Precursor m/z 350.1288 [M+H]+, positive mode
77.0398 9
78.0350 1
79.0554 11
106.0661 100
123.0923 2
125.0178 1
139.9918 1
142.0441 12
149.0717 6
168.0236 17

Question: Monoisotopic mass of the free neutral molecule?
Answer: 349.1209
Question: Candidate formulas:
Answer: C10H23NO12 (-1.4 ppm), C15H19N5O3S (+1.9 ppm), C16H20N3O4P (+6.8 ppm), C19H21ClFNO2 (-8.5 ppm), C11H21F2NO9 (+8.8 ppm); 79 CHNOPSFCl formulas within 10 ppm
Question: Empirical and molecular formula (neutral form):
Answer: C15H19N5O3S
Question: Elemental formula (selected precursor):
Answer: C15H20N5O3S+
Question: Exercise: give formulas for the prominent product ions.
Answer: 168.0236 C6H6N3OS+; 149.0717 C8H9N2O+; 142.0441 C5H8N3S+; 106.0661 C7H8N+; 77.0398 C6H5+
Question: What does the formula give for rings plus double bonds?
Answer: 9
Question: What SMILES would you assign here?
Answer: COC(=O)CCCc1nnc(NC(=O)NCc2ncccc2C)s1
Question: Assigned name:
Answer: methyl 4-[5-({[(3-methylpyridin-2-yl)methyl]carbamoyl}amino)-1,3,4-thiadiazol-2-yl]butanoate
Question: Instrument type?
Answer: Bruker timsTOF Pro 2
Question: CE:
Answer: 60 eV
Question: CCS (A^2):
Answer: 187.9
